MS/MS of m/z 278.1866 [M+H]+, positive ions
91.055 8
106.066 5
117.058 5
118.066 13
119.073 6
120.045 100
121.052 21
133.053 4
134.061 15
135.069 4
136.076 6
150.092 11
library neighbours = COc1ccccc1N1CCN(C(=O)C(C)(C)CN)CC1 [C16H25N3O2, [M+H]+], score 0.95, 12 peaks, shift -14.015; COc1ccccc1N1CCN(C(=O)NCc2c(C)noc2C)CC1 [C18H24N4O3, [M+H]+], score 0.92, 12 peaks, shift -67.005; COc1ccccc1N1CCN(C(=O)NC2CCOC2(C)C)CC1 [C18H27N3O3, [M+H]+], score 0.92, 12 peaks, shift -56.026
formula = C15H23N3O2
precursor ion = C15H24N3O2+
fragments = 134.061 C8H8NO+; 120.045 C7H6NO+; 118.066 C8H8N+
smiles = COc1ccccc1N1CCN(C(=O)C(C)CN)CC1
name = 3-amino-1-[4-(2-methoxyphenyl)piperazin-1-yl]-2-methylpropan-1-one
instrument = Bruker timsTOF Pro 2
collision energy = 60 eV
ccs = 171.2
